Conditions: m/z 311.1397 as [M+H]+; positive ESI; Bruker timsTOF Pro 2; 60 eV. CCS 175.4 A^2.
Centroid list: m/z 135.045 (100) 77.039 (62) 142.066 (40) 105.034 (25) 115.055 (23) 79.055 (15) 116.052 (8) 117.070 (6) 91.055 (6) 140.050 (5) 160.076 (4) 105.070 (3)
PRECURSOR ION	C18H19N2O3+
FORMULA	C18H18N2O3
SMILES	O=C(NCc1ccc2c(c1)OCO2)N1CCc2ccccc2C1
